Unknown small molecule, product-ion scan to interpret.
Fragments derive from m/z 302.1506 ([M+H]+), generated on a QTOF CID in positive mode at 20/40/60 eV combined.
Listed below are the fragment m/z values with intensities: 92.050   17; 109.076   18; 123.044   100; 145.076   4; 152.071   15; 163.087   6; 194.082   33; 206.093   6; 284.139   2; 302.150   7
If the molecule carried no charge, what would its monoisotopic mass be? 301.1426
Looking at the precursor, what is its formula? C16H20N3O3+
Which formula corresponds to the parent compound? C16H19N3O3
Rings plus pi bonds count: 9
Functional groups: amide, pyridine, furan
Output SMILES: Cc1cc(C)c(C(=O)NCCC(=O)NCc2ccccn2)o1
